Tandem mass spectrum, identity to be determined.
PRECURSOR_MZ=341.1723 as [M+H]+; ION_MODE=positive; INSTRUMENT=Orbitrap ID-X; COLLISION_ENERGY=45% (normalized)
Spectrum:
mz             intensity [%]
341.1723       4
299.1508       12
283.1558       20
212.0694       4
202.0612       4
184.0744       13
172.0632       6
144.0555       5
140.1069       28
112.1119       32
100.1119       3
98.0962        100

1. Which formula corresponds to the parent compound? C17H20N6O2
2. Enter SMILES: CC1CCCN(C(=O)Cn2c(-c3nonc3N)nc3ccccc32)C1
